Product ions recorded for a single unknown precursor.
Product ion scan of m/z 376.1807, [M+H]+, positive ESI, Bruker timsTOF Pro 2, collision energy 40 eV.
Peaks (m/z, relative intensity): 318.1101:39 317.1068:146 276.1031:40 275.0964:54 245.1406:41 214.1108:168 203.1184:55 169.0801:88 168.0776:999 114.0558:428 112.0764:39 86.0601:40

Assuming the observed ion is [M+H]+, M is 376.1807 - 1.0073 = 375.1734 Da.
Of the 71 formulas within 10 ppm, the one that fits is C18H25N5O2S (+1.4 ppm, RDBE 9).
Explaining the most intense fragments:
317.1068 C15H17N4O2S+, loss of C3H9N
275.0964 C13H15N4OS+, loss of C5H11NO
245.1406 C13H17N4O+, loss of C5H9NOS
214.1108 C8H16N5S+, loss of C10H10O2
86.0601 C4H8NO+, loss of C14H18N4OS
Substructures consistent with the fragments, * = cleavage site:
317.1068 *C(=O)CSc1nnc(N2CCOCC2)n1-c1ccc(C)cc1
275.0964 *Sc1nnc(N2CCOCC2)n1-c1ccc(C)cc1
245.1406 *c1nnc(N2CCOCC2)n1-c1ccc(C)cc1
It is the C18H25N5O2S compound drawn as CCCNC(=O)CSc1nnc(N2CCOCC2)n1-c1ccc(C)cc1.
